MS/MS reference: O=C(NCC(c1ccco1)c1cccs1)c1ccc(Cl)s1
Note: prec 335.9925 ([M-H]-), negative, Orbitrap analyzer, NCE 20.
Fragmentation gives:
Intermediate: 41.998; 135.027; 159.962; 335.992
Dominant: 116.956; 163.021
